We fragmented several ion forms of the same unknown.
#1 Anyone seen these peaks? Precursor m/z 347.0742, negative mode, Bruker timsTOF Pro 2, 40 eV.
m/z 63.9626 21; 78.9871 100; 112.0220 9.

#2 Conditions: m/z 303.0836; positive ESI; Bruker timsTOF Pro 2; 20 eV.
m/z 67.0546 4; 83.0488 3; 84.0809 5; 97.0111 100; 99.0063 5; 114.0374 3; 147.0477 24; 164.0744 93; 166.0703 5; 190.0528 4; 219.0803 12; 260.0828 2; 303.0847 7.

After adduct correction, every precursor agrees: 302.0760 from 347.0742 as [M+HCOO]-, 302.0763 from 303.0836 as [M+H]+.
Question: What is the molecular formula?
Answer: C12H18N2O3S2
Question: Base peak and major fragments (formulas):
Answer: from the [M+H]+ precursor, 219.0803 C8H15N2O3S+, 164.0744 C6H14NO2S+, 147.0477 C6H11O2S+, 97.0111 C5H5S+, 84.0809 C5H10N+
Question: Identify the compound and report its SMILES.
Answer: CS(=O)(=O)CC1(CNC(=O)NCc2cccs2)CC1
Question: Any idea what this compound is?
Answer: 3-{[1-(methanesulfonylmethyl)cyclopropyl]methyl}-1-[(thiophen-2-yl)methyl]urea
